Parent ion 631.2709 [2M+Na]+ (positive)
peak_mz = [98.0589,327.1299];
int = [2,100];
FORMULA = C14H19F3N2O2
PRECURSOR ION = C28H38F6N4NaO4+
GROUPS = alcohol, urea, benzene ring, trifluoromethyl
SMILES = CC(Cc1ccccc1C(F)(F)F)NC(=O)N(C)CCO
INSTRUMENT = Bruker timsTOF Pro 2
COLLISION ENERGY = 40 eV
CCS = 229.9
